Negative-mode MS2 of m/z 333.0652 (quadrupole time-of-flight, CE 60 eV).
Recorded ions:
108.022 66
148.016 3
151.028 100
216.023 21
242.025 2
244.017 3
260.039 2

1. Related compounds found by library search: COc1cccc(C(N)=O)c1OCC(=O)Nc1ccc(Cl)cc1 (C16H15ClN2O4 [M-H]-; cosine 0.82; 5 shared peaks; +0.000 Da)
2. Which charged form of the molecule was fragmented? [M-H]-
3. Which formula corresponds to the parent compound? C16H15ClN2O4
4. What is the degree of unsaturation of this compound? 10
5. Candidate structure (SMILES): COc1cccc(C(N)=O)c1OCC(=O)Nc1cccc(Cl)c1
